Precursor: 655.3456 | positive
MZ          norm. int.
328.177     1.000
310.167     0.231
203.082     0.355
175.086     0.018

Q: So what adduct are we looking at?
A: [2M+H]+
Q: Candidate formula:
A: C17H21N5O2
Q: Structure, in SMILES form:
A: CCCc1cc(NC(=O)c2cccc(N3CCCNC3=O)c2)n[nH]1
Q: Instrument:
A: Bruker timsTOF Pro 2
Q: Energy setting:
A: stepped 20/40/60 eV
Q: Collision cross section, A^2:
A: 263.9
